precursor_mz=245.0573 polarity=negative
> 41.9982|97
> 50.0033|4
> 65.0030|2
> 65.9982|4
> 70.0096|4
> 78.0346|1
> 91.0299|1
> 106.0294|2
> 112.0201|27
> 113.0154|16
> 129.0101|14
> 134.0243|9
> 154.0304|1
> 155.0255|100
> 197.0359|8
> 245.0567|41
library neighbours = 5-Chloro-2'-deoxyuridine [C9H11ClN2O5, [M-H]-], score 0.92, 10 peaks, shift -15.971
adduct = [M-H]-
formula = C9H11FN2O5
groups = alcohol; pyrimidine; aryl fluoride
smiles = O=c1[nH]c(=O)n(C2CC(O)C(CO)O2)cc1F
name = floxuridine
instrument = Orbitrap ID-X, MSn scans merged into one pseudo-MS2
collision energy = NCE 20/30/40/60 merged
